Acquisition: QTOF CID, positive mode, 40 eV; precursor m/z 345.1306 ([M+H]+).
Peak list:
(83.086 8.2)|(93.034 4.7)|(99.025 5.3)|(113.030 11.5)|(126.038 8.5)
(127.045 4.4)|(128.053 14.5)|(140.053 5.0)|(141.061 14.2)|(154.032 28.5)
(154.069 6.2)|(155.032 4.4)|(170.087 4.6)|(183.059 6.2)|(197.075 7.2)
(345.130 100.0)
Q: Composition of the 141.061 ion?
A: C7H11NS+
Q: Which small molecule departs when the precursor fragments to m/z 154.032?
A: C8H17NO2S
Q: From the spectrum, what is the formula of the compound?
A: C15H24N2O3S2
Q: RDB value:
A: 5
Q: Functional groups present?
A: amide, thiazole
Q: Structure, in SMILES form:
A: CC(C)c1ncsc1C(=O)N1CCS(=O)(=O)CC1C(C)(C)C
